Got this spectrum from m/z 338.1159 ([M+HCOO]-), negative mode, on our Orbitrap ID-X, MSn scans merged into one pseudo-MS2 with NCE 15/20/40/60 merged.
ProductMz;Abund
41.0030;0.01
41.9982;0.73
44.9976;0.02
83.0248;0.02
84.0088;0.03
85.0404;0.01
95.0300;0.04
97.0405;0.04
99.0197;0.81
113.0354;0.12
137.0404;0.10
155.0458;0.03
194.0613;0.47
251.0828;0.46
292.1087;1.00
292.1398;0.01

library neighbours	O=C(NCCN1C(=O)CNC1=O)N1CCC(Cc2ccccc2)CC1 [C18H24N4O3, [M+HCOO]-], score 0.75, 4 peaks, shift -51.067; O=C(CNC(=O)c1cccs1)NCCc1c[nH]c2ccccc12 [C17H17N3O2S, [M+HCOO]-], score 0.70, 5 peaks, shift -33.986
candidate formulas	C14H16FN3O3 (+0.4 ppm), C16H20ClNO2 (-1.9 ppm), C10H15N9S (+2.0 ppm), C10H20F4NO2P (+3.1 ppm), C9H20ClN7S (-4.2 ppm); 16 CHNOPSFCl formulas within 5 ppm
formula	C14H16FN3O3
fragments	137.0404 C8H6FO-; 113.0354 C4H5N2O2-; 97.0405 C4H5N2O-; 95.0300 C6H4F-; 41.9982 CNO-
smiles	Cc1nocc1NC(=O)NCC(C)(O)c1ccc(F)cc1
